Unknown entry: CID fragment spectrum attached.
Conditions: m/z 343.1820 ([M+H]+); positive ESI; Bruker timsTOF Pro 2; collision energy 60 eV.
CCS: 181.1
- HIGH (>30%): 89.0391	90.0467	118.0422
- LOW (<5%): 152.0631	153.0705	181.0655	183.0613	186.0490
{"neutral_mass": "342.1744", "precursor_ion": "C20H24FN2O2+", "fragments": "90.0467 C7H6+; 89.0391 C7H5+", "formula": "C20H23FN2O2", "rdbe": "10", "groups": "amide, primary amine, benzene ring, piperidine, aryl fluoride", "smiles": "CC1CC(N)CCN1C(=O)c1cccc(COc2cccc(F)c2)c1"}
